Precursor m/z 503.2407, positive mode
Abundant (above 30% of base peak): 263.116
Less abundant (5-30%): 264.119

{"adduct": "[2M+Na]+", "formula": "C15H16N2O", "fragments": "263.116 C15H16N2NaO+", "instrument": "Bruker timsTOF Pro 2", "collision_energy": "20/40/60 eV combined", "ccs": "217.0"}
